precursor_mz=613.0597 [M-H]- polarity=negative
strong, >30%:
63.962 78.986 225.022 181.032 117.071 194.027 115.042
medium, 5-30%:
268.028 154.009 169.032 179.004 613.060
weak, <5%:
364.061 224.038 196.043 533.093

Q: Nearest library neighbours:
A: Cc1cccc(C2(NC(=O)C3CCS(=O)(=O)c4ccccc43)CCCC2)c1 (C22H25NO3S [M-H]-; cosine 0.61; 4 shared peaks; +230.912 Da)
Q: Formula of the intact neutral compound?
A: C29H24Cl2N2O7S
Q: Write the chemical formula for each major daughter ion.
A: 268.028 C11H10NO5S-; 224.038 C10H10NO3S-; 194.027 C9H8NO2S-; 181.032 C9H9O2S-; 169.032 C8H9O2S-; 115.042 C8H5N-; 78.986 CH3O2S-; 63.962 O2S-
Q: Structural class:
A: Carboxylic acids and derivatives / Amino acids, peptides, and analogues
Q: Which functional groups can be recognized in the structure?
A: carboxylic acid; amide; sulfone; benzene ring; furan; aryl chloride
Q: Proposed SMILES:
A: CS(=O)(=O)c1cccc(CC(NC(=O)c2c(Cl)cc3c(c2Cl)CCN(C(=O)c2ccc4ccoc4c2)C3)C(=O)O)c1
Q: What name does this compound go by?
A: Lifitegrast
Q: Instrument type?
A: Orbitrap ID-X, MSn scans merged into one pseudo-MS2
Q: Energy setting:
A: NCE 20/30/40/60 merged
